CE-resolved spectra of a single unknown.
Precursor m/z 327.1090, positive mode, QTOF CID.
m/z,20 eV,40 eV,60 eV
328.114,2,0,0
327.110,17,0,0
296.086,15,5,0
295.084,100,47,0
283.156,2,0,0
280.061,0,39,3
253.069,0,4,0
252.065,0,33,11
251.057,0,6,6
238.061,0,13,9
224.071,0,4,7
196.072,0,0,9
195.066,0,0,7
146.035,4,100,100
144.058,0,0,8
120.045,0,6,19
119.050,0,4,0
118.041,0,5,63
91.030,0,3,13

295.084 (C15H11N4O3+) rules the low-energy spectrum, and 146.035 (C7H4N3O+) rules the high-energy one.
Adduct: [M+H]+
Fragments: 295.084 C15H11N4O3+, 238.061 C13H8N3O2+, 146.035 C7H4N3O+, 120.045 C7H6NO+, 118.041 C6H4N3+
Formula: C16H14N4O4
Smiles: COC(=O)c1cc(OC)ccc1NC(=O)c1cn2cccnc2n1
Name: methyl 2-{imidazo[1,2-a]pyrimidine-2-amido}-5-methoxybenzoate
